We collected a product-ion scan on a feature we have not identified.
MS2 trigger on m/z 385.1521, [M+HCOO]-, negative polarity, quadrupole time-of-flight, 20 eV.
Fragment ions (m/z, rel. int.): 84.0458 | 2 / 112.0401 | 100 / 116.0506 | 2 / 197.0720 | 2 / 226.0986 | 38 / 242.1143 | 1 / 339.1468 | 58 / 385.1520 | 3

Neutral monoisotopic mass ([M+HCOO]-): 385.1521 - 44.9982 = 340.1539 Da
At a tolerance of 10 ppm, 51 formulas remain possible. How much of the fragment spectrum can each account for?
C11H20N10OS -1.0 ppm, 100%
C18H20N4O3 +1.0 ppm, 100%
C16H22F2N4S +1.7 ppm, 100%
C16H17FN8 -6.2 ppm, 100%
C18H20F4N2 -7.0 ppm, 100%
Coverage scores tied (C18H20N4O3, C16H17FN8); formula set to C18H20N4O3 (+1.0 ppm, RDBE 11).
Candidate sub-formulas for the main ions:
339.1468 C18H19N4O3-, loss of formic acid from the adduct (CH2O2)
226.0986 C13H12N3O-, loss of C6H9NO4
112.0401 C5H6NO2-, loss of C14H15N3O3
Which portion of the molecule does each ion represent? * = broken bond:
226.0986 *CN(*)C1CN(C(=O)Cc2cccc(C#N)c2)C1
Record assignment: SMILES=CNC(=O)C1CC(=O)N(C2CN(C(=O)Cc3cccc(C#N)c3)C2)C1; formula=C18H20N4O3
